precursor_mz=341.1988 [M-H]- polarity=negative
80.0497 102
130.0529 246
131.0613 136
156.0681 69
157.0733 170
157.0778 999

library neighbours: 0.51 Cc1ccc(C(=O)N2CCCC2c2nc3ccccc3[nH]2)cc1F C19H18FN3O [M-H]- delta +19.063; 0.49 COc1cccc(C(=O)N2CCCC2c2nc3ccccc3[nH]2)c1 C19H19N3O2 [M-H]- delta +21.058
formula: C19H26N4O2
fragments: 157.0778 C10H9N2-; 131.0613 C8H7N2-; 130.0529 C8H6N2-
groups: urea; benzene ring; pyrrolidine; imidazole
smiles: O=C(NCCCc1nc2ccccc2[nH]1)N1CCC2(CCOCC2)C1
instrument: Bruker timsTOF Pro 2
collision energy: 60 eV
ccs: 181.9
